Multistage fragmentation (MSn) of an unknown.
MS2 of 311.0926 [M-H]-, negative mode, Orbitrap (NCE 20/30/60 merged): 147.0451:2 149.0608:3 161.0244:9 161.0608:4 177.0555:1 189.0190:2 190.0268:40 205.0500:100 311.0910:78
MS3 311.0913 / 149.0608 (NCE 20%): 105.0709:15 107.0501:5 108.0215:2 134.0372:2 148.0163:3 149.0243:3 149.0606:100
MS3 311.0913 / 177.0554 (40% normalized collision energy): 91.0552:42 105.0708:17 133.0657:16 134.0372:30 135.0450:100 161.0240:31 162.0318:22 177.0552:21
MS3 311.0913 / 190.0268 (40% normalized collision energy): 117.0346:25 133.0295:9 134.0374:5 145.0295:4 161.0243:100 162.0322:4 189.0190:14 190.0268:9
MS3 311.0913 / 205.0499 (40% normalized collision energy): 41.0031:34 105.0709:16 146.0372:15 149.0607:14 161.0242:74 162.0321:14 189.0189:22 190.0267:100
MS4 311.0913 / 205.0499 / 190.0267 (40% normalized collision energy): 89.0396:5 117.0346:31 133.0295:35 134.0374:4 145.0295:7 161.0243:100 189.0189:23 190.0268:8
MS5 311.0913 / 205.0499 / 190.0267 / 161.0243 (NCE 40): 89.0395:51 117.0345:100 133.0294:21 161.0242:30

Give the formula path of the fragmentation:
C18H15O5-, minus C9H6O3 gives C9H9O2-
C18H15O5-, minus C8H6O2 gives C10H9O3-
C18H15O5-, minus C8H9O gives C10H6O4-
C18H15O5-, minus C7H6O gives C11H9O4-, minus CH3 gives C10H6O4-, minus CHO gives C9H5O3-
Question: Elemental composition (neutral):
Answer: C18H16O5
Question: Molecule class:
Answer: Methoxyphenols
Question: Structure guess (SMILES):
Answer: C1=C(c2ccc(OC)cc2O)C(Cc2ccc(O)cc2)OC1=O
Question: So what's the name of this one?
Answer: Puerol B
